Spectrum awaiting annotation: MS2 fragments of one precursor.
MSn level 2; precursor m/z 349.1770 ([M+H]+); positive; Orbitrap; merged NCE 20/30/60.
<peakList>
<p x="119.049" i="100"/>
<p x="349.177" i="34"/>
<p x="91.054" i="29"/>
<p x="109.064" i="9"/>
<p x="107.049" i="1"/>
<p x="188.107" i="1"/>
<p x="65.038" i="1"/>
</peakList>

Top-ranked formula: C19H20N6O. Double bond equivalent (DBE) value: 13. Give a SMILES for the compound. Cc1ccccc1C(=O)N1CCN(c2cc(-n3cccn3)ncn2)CC1.
